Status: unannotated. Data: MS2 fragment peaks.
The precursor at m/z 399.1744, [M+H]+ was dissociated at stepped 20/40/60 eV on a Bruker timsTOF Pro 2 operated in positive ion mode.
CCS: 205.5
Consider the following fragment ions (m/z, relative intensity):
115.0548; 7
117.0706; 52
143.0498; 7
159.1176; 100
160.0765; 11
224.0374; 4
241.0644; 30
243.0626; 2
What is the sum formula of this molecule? C22H26N2O3S. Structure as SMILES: CC(C)c1ccc2c(c1)C(NC(=O)c1cc3c(c(S(N)(=O)=O)c1)CCC3)CC2.
